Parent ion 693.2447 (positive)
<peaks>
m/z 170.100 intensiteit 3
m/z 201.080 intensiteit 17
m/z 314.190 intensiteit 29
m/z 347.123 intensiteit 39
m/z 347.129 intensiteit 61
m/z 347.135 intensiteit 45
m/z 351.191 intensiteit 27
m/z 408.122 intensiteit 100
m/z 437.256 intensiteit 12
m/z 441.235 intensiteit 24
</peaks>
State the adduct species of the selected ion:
[2M+H]+
Give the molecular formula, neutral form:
C18H14N6O2
Putative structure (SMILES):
Cn1cnnc1-c1cccc(NC(=O)c2cc(-c3cccnc3)on2)c1
Name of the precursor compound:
N-[3-(4-methyl-4H-1,2,4-triazol-3-yl)phenyl]-5-(pyridin-3-yl)-1,2-oxazole-3-carboxamide
Which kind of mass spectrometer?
Bruker timsTOF Pro 2
Collision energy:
stepped 20/40/60 eV
CCS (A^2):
260.2
